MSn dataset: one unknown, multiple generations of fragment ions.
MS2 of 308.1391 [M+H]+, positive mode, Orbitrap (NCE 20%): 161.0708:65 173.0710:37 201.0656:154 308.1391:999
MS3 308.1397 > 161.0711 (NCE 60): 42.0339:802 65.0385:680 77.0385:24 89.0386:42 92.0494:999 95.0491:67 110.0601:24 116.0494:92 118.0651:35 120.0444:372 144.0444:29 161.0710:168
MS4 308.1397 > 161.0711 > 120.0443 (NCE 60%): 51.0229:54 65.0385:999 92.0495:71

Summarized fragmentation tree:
C18H18N3O2+ -(C9H9NO)-> C9H9N2O+ -(C2H3N)-> C7H6NO+
1. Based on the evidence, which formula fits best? C18H17N3O2
2. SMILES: Cc1nc(OCC(=O)NCc2ccccc2)c2ccccc2n1
